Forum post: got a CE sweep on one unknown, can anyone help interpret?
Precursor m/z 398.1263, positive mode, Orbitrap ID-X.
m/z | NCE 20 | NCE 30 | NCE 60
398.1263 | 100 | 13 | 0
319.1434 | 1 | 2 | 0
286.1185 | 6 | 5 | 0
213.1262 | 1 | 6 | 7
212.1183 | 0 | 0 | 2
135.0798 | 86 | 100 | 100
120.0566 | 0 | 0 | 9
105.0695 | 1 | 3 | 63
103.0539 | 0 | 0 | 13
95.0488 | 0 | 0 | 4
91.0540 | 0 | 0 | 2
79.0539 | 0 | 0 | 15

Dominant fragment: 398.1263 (C21H21ClN3O3+) at low energy, 135.0798 (C9H11O+) at high energy.
Precursor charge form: [M+H]+. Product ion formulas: 135.0798 C9H11O+, 105.0695 C8H9+, 103.0539 C8H7+, 79.0539 C6H7+. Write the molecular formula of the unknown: C21H20ClN3O3. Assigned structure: COc1ccc(CCN2CC3=C(C2=O)C(c2ccccc2Cl)NC(=O)N3)cc1.
